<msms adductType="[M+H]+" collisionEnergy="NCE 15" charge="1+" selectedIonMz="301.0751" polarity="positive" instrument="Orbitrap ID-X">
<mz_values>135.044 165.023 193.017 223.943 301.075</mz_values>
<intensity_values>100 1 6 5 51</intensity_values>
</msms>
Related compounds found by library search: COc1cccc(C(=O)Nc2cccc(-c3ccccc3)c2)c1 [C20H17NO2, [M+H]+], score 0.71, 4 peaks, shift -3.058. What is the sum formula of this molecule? C14H12N4O2S. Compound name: 1-(4-methoxyphenyl)-2-(7H-purin-6-ylsulfanyl)ethanone. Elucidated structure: COc1ccc(C(=O)CSc2ncnc3nc[nH]c23)cc1.
